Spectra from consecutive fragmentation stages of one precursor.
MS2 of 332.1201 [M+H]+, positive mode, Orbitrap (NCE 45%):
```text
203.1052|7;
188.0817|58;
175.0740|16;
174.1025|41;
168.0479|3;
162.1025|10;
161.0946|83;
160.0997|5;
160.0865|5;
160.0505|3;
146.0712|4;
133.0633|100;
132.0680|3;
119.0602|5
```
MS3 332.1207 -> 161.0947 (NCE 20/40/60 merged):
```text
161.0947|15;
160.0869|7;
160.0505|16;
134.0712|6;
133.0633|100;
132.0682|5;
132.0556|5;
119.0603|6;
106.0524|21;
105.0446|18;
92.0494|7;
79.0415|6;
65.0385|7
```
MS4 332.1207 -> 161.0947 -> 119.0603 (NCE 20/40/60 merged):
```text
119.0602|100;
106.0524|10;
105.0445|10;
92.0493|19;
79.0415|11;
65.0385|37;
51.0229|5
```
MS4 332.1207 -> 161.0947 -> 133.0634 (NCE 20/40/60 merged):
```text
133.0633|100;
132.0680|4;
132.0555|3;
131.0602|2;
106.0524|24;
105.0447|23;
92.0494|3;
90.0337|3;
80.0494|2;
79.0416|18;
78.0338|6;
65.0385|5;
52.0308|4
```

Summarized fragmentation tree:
C17H16F2N3O2+ -(C8H5F2O2)-> C9H11N3+ -(C2H4N)-> C7H7N2+
C17H16F2N3O2+ -(C8H5F2O2)-> C9H11N3+ -(C2H4)-> C7H7N3+
{"formula": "C17H15F2N3O2", "smiles": "CCn1c(NC(=O)COc2ccc(F)cc2F)nc2ccccc21"}
